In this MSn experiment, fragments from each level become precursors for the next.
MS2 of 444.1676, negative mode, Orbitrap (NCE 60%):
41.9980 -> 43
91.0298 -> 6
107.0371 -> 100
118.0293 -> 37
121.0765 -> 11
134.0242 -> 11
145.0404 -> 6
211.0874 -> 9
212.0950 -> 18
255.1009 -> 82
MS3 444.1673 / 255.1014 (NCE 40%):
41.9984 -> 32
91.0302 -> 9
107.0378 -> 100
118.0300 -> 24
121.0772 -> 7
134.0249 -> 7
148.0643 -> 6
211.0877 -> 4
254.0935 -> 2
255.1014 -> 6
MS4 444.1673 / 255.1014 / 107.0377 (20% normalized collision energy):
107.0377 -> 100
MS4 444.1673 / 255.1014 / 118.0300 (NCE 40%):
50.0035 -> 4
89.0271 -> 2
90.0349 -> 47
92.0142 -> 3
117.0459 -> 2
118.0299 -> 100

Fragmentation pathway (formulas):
C24H22N5O4-, minus C10H9N2O2 gives C14H13N3O2-, minus C8H8N2O gives C6H5NO-
C24H22N5O4-, minus C10H9N2O2 gives C14H13N3O2-, minus C7H9N2O gives C7H4NO-
Ion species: [M-H]-. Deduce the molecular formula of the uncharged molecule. C24H23N5O4. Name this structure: N-(4-{[5-(4-methoxyphenyl)-1,3,4-oxadiazol-2-yl]methoxy}phenyl)-4,5,6,7-tetrahydro-1H-indazole-3-carboxamide. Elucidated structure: COc1ccc(-c2nnc(COc3ccc(NC(=O)c4n[nH]c5c4CCCC5)cc3)o2)cc1.
